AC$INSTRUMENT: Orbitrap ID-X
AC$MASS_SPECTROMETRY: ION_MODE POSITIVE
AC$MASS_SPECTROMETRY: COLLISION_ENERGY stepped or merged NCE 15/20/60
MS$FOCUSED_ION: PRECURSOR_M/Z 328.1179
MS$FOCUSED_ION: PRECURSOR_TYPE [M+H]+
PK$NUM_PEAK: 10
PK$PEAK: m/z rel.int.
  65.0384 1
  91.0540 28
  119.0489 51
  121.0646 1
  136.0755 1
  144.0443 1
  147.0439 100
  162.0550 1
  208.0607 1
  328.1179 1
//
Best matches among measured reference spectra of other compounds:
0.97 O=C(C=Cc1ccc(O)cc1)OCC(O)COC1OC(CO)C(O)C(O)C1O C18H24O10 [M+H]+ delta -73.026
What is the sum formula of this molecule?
C18H17NO5
Is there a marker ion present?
147.0439 = coumaroyl acylium; 91.0540 = benzyl/tropylium
Molecular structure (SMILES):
O=C(C=Cc1ccc(O)cc1)NC(Cc1ccc(O)cc1)C(=O)O
Annotated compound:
(2S)-3-(4-hydroxyphenyl)-2-[3-(4-hydroxyphenyl)prop-2-enamido]propanoic acid
